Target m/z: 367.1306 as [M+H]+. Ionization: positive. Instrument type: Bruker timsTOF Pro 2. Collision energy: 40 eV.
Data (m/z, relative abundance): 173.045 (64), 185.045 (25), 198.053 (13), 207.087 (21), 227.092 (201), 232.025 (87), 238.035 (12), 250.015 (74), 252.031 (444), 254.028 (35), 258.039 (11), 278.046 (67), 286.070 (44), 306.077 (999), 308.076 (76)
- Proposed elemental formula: C15H21F3N2O3S
- Annotated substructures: alcohol, secondary amine, aniline nitrogen, benzene ring, piperidine, trifluoromethyl
- Molecular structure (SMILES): CS(=O)(=O)c1ccc(N2CCC(NCCO)CC2)c(C(F)(F)F)c1
